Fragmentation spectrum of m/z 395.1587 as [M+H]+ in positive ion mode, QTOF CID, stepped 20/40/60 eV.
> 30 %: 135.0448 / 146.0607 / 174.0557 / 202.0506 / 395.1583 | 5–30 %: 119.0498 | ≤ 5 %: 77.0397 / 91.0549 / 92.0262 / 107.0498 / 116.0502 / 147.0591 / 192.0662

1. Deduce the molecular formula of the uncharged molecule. C20H21F3N2O3
2. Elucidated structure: COc1ccc(-c2ocnc2C(=O)N2CCC(C(F)(F)F)C3(CCC3)C2)cc1
3. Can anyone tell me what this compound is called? 6-[5-(4-methoxyphenyl)-1,3-oxazole-4-carbonyl]-9-(trifluoromethyl)-6-azaspiro[3.5]nonane
